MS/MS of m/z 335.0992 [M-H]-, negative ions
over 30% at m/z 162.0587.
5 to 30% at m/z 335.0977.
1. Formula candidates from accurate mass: C12H18F2N4O3S (-0.9 ppm), C13H20O10 (+2.5 ppm), C12H16ClF3N6 (-3.7 ppm), C22H18ClF (-4.8 ppm); 40 CHNOPSFCl formulas within 5 ppm
2. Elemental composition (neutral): C12H18F2N4O3S
3. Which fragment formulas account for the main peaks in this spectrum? 162.0587 C6H12NO2S-
4. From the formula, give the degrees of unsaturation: 5
5. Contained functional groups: sulfone, urea, pyrazole
6. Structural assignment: S1(=O)(=O)CCN(C(=O)Nc2cnn(CC(F)F)c2)CCC1C
7. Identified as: N-[1-(2,2-difluoroethyl)-1H-pyrazol-4-yl]-7-methyl-1,1-dioxo-1lambda6,4-thiazepane-4-carboxamide
8. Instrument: Orbitrap ID-X
9. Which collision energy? NCE 15
